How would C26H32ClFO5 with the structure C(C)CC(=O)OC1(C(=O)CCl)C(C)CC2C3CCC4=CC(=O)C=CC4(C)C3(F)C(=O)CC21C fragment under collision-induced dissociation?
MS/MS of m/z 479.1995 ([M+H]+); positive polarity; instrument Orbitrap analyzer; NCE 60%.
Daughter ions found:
strong (>30%): 71.049 [C4H7O+] 76.979 [C2H2ClO+] 107.086 [C8H11+] 121.065 [C8H9O+] 147.080 [C10H11O+] 159.081 [C11H11O+] 160.089 [C11H12O+] 171.080 [C12H11O+] 173.097 [C12H13O+] 251.144 [C15H20FO2+] 261.128 266.167 [C19H22O+] 279.138 [C19H19O2+]
medium (5-30%): 145.065 [C10H9O+] 252.153 [C15H21FO2+] 276.153 [C17H21FO2+]
